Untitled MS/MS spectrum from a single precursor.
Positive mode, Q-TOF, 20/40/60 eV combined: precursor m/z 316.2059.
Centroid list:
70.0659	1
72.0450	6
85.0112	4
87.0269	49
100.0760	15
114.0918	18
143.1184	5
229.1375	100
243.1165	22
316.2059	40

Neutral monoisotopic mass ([M+H]+): 316.2059 - 1.0073 = 315.1986 Da
Within 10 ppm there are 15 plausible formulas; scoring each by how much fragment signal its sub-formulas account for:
C15H29N3O2S +1.8 ppm, 89%
C8H26FN9OS +6.7 ppm, 87%
C13H28F3N3S +9.6 ppm, 22%
C10H27F2N7S -9.7 ppm, 22%
Formula C15H29N3O2S matches the most product ion signal (+1.8 ppm, 3 rings plus double bonds).
Interpreting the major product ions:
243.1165 C11H19N2O2S+, loss of diethylamine (C4H11N)
229.1375 C11H21N2OS+, loss of morpholine (C4H9NO)
143.1184 C7H15N2O+, loss of C8H15NOS
114.0918 C6H12NO+, loss of C9H18N2OS
100.0760 C5H10NO+, loss of C10H20N2OS; methylene-morpholinium
87.0269 C4H7S+, loss of C11H23N3O2
85.0112 C4H5S+, loss of C11H25N3O2
72.0450 C3H6NO+, loss of C12H24N2OS
Annotation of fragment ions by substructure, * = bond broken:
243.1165 *C(=O)N(CCN1CCOCC1)C1CCSC1
229.1375 *CCN(C(=O)N(CC)CC)C1CCSC1
143.1184 *CCN(*)C(=O)N(CC)CC
114.0918 *CCN1CCOCC1
Solution: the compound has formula C15H29N3O2S and SMILES CCN(CC)C(=O)N(CCN1CCOCC1)C1CCSC1.
